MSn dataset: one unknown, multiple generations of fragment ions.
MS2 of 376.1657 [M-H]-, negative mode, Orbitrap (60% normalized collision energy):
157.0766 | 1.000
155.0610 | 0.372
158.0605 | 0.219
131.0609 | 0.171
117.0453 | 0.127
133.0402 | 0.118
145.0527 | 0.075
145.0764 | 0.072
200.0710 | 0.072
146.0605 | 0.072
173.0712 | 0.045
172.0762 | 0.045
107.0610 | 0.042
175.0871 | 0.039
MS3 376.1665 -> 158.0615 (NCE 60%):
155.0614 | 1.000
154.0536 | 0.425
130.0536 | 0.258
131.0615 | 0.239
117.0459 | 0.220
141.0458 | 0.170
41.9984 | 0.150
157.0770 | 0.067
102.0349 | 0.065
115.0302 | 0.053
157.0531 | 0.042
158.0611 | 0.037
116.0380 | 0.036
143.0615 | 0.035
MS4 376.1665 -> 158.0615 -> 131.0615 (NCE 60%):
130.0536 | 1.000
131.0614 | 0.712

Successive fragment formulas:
C22H22N3O3- -(C12H14N2O2)-> C10H8NO-
Q: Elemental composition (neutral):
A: C22H23N3O3
Q: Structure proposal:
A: O=C1Cc2cc(CCCC(=O)Nc3ccccc3N3CCCC3=O)ccc2N1
